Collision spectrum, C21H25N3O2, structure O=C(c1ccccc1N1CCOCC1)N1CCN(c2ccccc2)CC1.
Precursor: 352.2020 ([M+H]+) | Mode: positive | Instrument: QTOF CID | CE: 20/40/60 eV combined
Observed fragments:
HIGH [above 30% of base peak]	144.0815 [C10H10N+] 190.0874 [C11H12NO2+] 352.2024 [C21H26N3O2+]
MID [5-30%]	91.0550 [C7H7+] 105.0344 [C7H5O+] 115.0549 [C9H7+] 132.0814 [C9H10N+] 146.0608 [C9H8NO+] 160.0765 [C10H10NO+] 172.0766 [C11H10NO+]
LOW [below 5%]	143.0736 [C10H9N+]
